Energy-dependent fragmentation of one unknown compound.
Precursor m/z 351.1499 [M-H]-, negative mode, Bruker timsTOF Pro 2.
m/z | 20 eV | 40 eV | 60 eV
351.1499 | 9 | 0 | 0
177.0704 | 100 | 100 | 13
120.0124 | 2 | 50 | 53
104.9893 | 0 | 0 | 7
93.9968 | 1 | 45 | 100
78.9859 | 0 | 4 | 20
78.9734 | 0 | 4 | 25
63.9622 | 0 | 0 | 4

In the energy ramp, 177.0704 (C6H13N2O2S-) starts as the base peak and 93.9968 (CH4NO2S-) ends as it.
1. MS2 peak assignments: 177.0704 C6H13N2O2S-; 120.0124 C3H6NO2S-; 93.9968 CH4NO2S-; 78.9859 CH3O2S-; 78.9734 HNO2S-
2. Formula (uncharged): C16H24N4O3S
3. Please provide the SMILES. CC1CN(C(=O)NC(c2cccnc2)C2CC2)CCN1S(C)(=O)=O
